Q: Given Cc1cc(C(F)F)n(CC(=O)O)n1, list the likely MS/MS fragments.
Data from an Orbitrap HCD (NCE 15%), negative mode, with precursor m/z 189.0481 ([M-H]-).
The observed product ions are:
mz,intensity,formula
125.052,999,C6H6FN2-
145.058,976,C6H7F2N2-
189.048,315,C7H7F2N2O2-
105.045,164,C6H5N2-
113.052,27,C5H6FN2-
149.035,23,C7H5N2O2-
